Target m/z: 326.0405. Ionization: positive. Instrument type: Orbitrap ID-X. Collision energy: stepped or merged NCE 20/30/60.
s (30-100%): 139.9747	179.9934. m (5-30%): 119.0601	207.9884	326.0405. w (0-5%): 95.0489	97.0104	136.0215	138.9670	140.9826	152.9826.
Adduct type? [M+H]+
What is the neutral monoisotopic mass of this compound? 325.0344
Formula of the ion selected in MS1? C16H12N3OS2+
Note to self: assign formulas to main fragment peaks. 179.9934 C8H6NS2+; 119.0601 C7H7N2+
Can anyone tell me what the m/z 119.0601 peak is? C7H7N2+
Which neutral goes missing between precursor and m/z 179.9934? C8H6N2O
Formula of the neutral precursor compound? C16H11N3OS2
IHD? 13
What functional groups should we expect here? benzene ring; thiophene; thiazole
What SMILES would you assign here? c1ccc(-c2noc(Cc3nc(-c4cccs4)cs3)n2)cc1
